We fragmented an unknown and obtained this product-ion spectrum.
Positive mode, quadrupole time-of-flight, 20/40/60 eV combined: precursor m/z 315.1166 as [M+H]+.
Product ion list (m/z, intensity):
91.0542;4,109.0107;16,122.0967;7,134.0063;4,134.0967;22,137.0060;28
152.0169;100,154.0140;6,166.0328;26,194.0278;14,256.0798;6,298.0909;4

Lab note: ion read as [M+H]+, so M = 315.1166 - 1.0073 = 314.1093 Da.
Even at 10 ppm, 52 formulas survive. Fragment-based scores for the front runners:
C17H18N2O2S +1.4 ppm, 97%
C14H19FN2O3S -2.3 ppm, 97%
C12H19ClN6S +4.1 ppm, 92%
C10H15FN8OS +6.3 ppm, 90%
Parsimony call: C17H18N2O2S (+1.4 ppm, RDBE 10) beats C14H19FN2O3S, which covers the fragments equally but needs more heteroatom kinds.
Fragment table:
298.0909 C17H16NO2S+, loss of ammonia (H3N)
256.0798 C15H14NOS+, loss of C2H5NO
194.0278 C9H8NO2S+, loss of C8H11N
166.0328 C8H8NOS+, loss of C9H11NO
137.0060 C7H5OS+, loss of C10H14N2O
134.0063 C7H4NS+, loss of C10H15NO2
122.0967 C8H12N+, loss of C9H7NO2S
109.0107 C6H5S+, loss of C11H14N2O2
91.0542 C7H7+, loss of C10H12N2O2S
Fragments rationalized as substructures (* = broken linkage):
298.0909 *C(=O)CSc1ccccc1C(=O)N(C)c1cccc(C)c1
256.0798 *Sc1ccccc1C(=O)N(C)c1cccc(C)c1
194.0278 *C(=O)c1ccccc1SCC(N)=O
166.0328 *c1ccccc1SCC(N)=O
The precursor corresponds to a C17H18N2O2S species with structure Cc1cccc(N(C)C(=O)c2ccccc2SCC(N)=O)c1.
